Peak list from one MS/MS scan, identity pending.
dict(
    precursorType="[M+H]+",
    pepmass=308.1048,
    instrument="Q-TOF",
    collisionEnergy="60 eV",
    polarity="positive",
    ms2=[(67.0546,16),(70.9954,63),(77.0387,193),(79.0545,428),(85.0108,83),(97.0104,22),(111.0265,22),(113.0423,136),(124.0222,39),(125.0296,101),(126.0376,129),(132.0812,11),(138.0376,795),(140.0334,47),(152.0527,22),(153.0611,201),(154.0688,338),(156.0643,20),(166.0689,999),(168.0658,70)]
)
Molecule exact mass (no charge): 307.0966
Which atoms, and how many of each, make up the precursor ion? C12H17F3N3OS+
Proposed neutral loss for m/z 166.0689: C3H5F3N2O
Molecular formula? C12H16F3N3OS
Which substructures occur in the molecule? urea, thiazole, trifluoromethyl
SMILES: O=C(NCCc1nc2c(s1)CCCC2)NCC(F)(F)F
